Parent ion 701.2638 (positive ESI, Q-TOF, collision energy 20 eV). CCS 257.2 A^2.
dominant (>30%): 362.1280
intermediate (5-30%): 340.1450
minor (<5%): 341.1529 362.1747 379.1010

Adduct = [2M+Na]+
Formula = C19H18FN3O2
Precursor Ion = C38H36F2N6NaO4+
Rdbe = 12
